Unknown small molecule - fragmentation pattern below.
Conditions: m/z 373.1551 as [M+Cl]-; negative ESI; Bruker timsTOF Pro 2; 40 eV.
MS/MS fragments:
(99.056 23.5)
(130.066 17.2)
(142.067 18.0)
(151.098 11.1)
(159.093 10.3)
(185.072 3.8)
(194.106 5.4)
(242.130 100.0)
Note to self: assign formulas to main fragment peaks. 242.130 C14H16N3O-; 185.072 C11H9N2O-; 159.093 C10H11N2-; 151.098 C7H11N4-; 142.067 C10H8N-; 130.066 C9H8N-; 99.056 C4H7N2O-. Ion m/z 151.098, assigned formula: C7H11N4-. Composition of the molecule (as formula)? C18H22N6O. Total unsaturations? 11. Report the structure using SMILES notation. Cc1nnc2n1CC(C(=O)NCCc1cc3ccccc3[nH]1)N(C)C2.
